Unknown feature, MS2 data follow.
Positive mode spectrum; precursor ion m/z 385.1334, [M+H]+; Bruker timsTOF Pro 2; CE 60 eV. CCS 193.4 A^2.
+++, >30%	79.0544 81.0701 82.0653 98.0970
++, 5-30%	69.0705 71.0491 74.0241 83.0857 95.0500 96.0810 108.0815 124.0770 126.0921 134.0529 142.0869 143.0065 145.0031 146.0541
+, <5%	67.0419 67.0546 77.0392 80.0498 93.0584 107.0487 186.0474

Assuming [M+H]+, what neutral mass results? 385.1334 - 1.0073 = 384.1261 Da.
For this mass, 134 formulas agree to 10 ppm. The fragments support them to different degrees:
C16H21FN4O4S -1.6 ppm, 100%
C14H15F3N8O2 -2.3 ppm, 100%
C18H22ClFN2O4 +2.4 ppm, 100%
C17H22FN2O5P +2.8 ppm, 100%
C16H18F6N2O2 -2.9 ppm, 99%
No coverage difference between C18H22ClFN2O4 and C14H15F3N8O2 was observed; formula = C18H22ClFN2O4 (+2.4 ppm, RDBE 8).
With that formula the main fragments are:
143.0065 C7H5ClF+, loss of C11H18N2O4
142.0869 C7H12NO2+, loss of C11H11ClFNO2
98.0970 C6H12N+, loss of C12H11ClFNO4
96.0810 C6H10N+, loss of C12H13ClFNO4
82.0653 C5H8N+, loss of C13H15ClFNO4
81.0701 C6H9+, loss of C12H14ClFN2O4
79.0544 C6H7+, loss of C12H16ClFN2O4
Identity: rac-1-{[(2R,3S)-2-(4-chloro-3-fluorophenyl)oxolan-3-yl]carbamoyl}-4-methylpiperidine-4-carboxylic acid, C18H22ClFN2O4, structure CC1(C(=O)O)CCN(C(=O)NC2CCOC2c2ccc(Cl)c(F)c2)CC1.
